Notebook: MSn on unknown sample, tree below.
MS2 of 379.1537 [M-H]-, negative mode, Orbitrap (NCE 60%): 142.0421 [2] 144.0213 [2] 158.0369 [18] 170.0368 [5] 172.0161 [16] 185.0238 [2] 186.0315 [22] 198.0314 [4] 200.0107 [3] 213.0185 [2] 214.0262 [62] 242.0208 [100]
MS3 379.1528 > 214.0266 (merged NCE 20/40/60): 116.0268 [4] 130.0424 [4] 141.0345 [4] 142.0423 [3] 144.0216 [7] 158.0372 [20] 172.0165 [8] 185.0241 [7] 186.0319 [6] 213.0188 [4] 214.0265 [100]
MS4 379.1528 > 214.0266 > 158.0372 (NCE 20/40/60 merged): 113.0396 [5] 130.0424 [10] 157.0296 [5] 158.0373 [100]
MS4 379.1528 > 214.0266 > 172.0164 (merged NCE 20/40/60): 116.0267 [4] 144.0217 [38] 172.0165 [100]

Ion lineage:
C23H23O5- -(C11H17O)-> C12H6O4- -(C2O2)-> C10H6O2-
C23H23O5- -(C11H17O)-> C12H6O4- -(C2H2O)-> C10H4O3-
1. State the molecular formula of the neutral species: C23H24O5
2. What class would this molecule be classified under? Organoheterocyclic compounds > Benzopyrans > 1-benzopyrans
3. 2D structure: CC(C)=CCCC(C)=CCOc1ccc2oc3cc(O)cc(O)c3c(=O)c2c1
4. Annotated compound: 7-[(2E)-3,7-dimethylocta-2,6-dienoxy]-1,3-dihydroxyxanthen-9-one
